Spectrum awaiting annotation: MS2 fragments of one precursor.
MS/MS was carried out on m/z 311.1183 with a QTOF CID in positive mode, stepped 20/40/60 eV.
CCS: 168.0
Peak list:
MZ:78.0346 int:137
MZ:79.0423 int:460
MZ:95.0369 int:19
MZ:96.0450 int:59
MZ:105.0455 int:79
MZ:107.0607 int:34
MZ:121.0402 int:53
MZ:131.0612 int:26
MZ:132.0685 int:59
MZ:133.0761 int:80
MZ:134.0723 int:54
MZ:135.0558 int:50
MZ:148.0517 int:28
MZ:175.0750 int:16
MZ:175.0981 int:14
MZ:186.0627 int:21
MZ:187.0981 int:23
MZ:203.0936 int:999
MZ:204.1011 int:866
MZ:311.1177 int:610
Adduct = [M+H]+
Formula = C13H18N4O3S
Smiles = Cc1nn(C)c(Oc2cccnc2)c1NS(=O)(=O)CCC
